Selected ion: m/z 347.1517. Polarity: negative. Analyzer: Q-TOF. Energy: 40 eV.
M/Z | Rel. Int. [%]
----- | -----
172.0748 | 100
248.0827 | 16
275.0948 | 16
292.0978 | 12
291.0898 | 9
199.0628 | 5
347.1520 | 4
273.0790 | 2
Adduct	[M-H]-
Neutral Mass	348.1586
Precursor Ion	C20H19N4O2-
Fragments	292.0978 C16H12N4O2-, 291.0898 C16H11N4O2-, 275.0948 C16H11N4O-, 248.0827 C15H10N3O-, 199.0628 C10H7N4O-
Formula	C20H20N4O2
Rdbe	13
Groups	amide; benzene ring
Smiles	Cc1n[nH]c(-c2ccccc2NC(=O)c2ccc(OCC3CC3)cc2)n1
